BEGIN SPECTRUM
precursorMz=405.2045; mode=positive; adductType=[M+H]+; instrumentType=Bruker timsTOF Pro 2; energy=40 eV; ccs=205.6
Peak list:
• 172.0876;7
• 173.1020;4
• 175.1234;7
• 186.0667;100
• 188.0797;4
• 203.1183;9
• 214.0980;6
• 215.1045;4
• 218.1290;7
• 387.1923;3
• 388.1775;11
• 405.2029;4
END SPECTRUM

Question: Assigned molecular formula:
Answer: C22H24N6O2
Question: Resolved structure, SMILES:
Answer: Cc1nn(-c2ccccc2)nc1C(=O)Nc1cc(C(N)=O)ccc1N1CCCCC1
Question: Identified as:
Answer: N-[5-carbamoyl-2-(piperidin-1-yl)phenyl]-5-methyl-2-phenyl-2H-1,2,3-triazole-4-carboxamide
